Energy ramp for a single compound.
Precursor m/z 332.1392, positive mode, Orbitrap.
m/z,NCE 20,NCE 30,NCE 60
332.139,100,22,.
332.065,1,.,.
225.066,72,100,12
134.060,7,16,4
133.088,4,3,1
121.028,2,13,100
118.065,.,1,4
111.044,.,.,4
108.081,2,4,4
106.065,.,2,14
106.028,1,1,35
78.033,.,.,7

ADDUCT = [M+H]+
FRAGMENTS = 225.066 C13H9N2O2+; 134.060 C8H8NO+; 106.065 C7H8N+; 106.028 C6H4NO+
FORMULA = C20H17N3O2
NAME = N-{4-[(methylanilino)carbonyl]phenyl}isonicotinamide
SMILES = CN(C(=O)c1ccc(NC(=O)c2ccncc2)cc1)c1ccccc1
